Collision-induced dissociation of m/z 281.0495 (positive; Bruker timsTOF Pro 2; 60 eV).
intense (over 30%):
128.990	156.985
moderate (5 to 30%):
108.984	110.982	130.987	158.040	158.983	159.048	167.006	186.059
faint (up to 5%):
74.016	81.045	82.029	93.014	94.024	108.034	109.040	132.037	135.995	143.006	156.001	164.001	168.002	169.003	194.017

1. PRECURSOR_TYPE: [M+H]+
2. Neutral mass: 280.0415
3. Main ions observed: 186.059 C11H7FN2+; 156.985 C7H3ClFO+; 156.001 C7H4ClFN+; 135.995 C7H3ClN+; 128.990 C6H3ClF+; 109.040 C5H5N2O+; 108.984 C6H2Cl+; 74.016 C6H2+
4. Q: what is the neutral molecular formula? C13H10ClFN2O2
5. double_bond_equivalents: 9
6. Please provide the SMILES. COc1ccc(NC(=O)c2cc(Cl)ccc2F)cn1
7. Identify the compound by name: 5-chloro-2-fluoro-N-(6-methoxypyridin-3-yl)benzamide
